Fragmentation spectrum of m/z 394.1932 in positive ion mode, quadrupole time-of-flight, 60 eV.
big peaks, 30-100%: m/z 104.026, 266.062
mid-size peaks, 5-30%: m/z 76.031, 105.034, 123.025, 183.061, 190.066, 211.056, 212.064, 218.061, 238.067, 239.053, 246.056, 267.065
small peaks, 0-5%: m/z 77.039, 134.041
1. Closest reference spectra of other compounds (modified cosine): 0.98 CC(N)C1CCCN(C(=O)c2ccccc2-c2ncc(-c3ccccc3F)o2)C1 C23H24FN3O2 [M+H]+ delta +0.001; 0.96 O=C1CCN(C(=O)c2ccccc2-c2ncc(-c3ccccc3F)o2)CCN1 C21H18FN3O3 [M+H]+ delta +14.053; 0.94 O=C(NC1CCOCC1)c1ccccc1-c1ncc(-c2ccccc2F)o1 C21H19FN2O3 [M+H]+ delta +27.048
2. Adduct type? [M+H]+
3. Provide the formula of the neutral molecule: C23H24FN3O2
4. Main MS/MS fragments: 266.062 C16H9FNO2+; 246.056 C16H8NO2+; 238.067 C15H9FNO+; 134.041 C8H5FN+; 105.034 C7H5O+; 77.039 C6H5+
5. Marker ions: 105.034 = benzoyl, 77.039 = phenyl
6. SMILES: CNCC1CCCN(C(=O)c2ccccc2-c2ncc(-c3ccccc3F)o2)C1
